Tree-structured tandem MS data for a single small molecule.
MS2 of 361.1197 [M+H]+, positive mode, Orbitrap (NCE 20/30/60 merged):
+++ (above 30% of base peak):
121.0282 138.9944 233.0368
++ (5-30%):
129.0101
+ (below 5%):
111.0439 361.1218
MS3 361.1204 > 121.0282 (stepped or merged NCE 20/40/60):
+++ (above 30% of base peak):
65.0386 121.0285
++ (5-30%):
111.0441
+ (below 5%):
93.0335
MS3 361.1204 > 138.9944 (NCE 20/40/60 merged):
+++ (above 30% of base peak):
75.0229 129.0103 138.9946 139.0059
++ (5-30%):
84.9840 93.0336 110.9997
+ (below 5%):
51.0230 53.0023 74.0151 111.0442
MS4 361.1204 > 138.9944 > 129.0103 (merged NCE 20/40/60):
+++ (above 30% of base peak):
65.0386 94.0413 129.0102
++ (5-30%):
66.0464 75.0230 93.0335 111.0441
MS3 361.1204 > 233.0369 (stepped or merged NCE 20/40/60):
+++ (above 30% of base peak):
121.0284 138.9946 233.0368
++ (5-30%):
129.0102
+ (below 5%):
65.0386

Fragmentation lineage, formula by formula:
C20H22ClO4+ -(C13H17ClO2)-> C7H5O2+
C20H22ClO4+ -(C13H18O3)-> C7H4ClO+
C20H22ClO4+ -(C7H12O2)-> C13H10ClO2+
Q: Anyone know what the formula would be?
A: C20H21ClO4
Q: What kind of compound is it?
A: Benzophenones
Q: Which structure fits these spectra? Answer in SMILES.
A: CC(C)OC(=O)C(C)(C)Oc1ccc(C(=O)c2ccc(Cl)cc2)cc1
Q: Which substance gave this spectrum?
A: fenofibrate
